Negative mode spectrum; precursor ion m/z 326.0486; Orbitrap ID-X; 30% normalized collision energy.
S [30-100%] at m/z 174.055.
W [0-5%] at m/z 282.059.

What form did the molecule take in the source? [M-H]-. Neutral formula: C17H13NO4S. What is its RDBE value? 12. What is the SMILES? Cn1c(=O)c(Sc2ccccc2C(=O)O)c(O)c2ccccc21. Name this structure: 2-[(1,2-Dihydro-4-hydroxy-1-methyl-2-oxo-3-quinolinyl)thio]benzoic acid.
